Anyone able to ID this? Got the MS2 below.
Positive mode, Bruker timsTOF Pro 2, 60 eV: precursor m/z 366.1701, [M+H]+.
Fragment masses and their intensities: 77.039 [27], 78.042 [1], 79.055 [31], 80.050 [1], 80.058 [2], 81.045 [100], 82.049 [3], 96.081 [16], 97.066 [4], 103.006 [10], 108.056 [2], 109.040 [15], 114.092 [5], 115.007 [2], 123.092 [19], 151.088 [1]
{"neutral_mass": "365.1619", "precursor_ion": "C17H25ClN5O2+", "fragments": "123.092 C7H11N2+; 114.092 C6H12NO+; 109.040 C5H5N2O+; 103.006 C3H4ClN2+; 96.081 C6H10N+; 81.045 C4H5N2+; 79.055 C6H7+; 77.039 C6H5+", "formula": "C17H24ClN5O2", "rdbe": "8", "groups": "amide; alcohol; pyrazole; aryl chloride", "smiles": "CC(C)n1ccc(CC(=O)NC2CC(Cn3cc(Cl)cn3)CC2O)n1"}
